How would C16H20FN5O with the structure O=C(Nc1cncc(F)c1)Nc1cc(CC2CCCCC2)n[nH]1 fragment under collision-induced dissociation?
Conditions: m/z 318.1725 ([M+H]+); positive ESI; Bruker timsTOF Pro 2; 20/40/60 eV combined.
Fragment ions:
84.0565   75
96.0250   71
97.0642   42
110.0357   74
113.0516   533
122.0356   88
124.0512   31
139.0310   174
180.1504   853
206.1297   753
300.1633   29
318.1736   1000
